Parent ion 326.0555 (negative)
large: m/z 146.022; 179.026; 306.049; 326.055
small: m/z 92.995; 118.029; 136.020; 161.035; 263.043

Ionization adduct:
[M-H]-
Uncharged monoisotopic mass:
327.0631
Formula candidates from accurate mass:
C7H17F3N3O4PS (-0.5 ppm), C14H9F4N3O2 (-1.0 ppm), C14H17NO4S2 (+8.8 ppm); 80 CHNOPSFCl formulas within 10 ppm
Formula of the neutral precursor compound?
C14H9F4N3O2
Precursor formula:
C14H8F4N3O2-
Predicted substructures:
amide, benzene ring, pyridine, trifluoromethyl, aryl fluoride
Please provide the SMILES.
NC(=O)c1ccc(NC(=O)c2cccnc2C(F)(F)F)c(F)c1
Which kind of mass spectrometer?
Bruker timsTOF Pro 2
Energy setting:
20/40/60 eV combined
Collision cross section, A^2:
167.7
